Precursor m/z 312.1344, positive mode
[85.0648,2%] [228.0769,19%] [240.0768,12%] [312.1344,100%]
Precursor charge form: [M+H]+
Which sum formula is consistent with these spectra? C17H17N3O3
Which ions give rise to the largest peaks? 240.0768 C13H10N3O2+, 228.0769 C12H10N3O2+
SMILES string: O=C(Nc1cnn(C2CCOCC2)c1)c1cc2ccccc2o1
Instrument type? Orbitrap ID-X
Which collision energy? NCE 15%
